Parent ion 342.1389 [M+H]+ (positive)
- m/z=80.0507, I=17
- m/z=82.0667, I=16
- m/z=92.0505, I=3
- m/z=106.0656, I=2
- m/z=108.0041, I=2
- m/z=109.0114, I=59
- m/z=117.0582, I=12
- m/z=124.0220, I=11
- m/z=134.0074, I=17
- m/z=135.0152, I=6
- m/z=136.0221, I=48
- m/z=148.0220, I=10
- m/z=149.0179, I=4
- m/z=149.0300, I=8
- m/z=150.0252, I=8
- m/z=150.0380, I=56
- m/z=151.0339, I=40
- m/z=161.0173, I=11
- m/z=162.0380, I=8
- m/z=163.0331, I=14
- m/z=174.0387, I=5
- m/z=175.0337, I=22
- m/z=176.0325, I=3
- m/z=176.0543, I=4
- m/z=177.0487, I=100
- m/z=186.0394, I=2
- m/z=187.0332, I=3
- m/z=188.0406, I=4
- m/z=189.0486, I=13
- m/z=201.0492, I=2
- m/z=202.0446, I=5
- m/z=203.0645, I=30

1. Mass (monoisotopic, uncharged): 341.1310
2. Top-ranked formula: C17H19N5OS
3. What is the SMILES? c1ccc2sc(N3CCN(Cc4noc(C5CC5)n4)CC3)nc2c1
4. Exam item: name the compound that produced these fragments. 2-{4-[(5-cyclopropyl-1,2,4-oxadiazol-3-yl)methyl]piperazin-1-yl}-1,3-benzothiazole
5. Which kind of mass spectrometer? Bruker timsTOF Pro 2
6. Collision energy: 60 eV
7. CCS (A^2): 187.2
